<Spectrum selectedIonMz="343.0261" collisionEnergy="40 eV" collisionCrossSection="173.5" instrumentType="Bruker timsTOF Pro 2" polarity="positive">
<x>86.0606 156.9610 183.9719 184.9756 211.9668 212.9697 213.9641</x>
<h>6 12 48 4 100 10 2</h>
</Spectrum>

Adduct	[M+H]+
Precursor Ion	C14H13Cl2N2O4+
Formula	C14H12Cl2N2O4
Groups	carboxylic acid; amide; benzene ring; indole; morpholine; aryl chloride
Name	4-(3,5-dichloro-1H-indole-2-carbonyl)morpholine-3-carboxylic acid
Smiles	O=C(O)C1COCCN1C(=O)c1[nH]c2ccc(Cl)cc2c1Cl
